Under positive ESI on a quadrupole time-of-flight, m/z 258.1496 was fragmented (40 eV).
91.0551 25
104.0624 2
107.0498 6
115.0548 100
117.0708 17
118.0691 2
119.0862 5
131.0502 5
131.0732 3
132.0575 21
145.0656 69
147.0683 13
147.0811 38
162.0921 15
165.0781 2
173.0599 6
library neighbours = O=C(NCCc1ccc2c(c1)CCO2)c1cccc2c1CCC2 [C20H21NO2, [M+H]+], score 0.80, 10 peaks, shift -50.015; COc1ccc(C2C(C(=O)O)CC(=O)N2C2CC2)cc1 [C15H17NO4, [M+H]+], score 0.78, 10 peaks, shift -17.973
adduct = [M+H-NH3]+
formula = C16H22N2O2
fragments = 147.0811 C10H11O+, 145.0656 C10H9O+, 115.0548 C9H7+
smiles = COc1cccc2c1CCC2(N)C(=O)NC1CCCC1
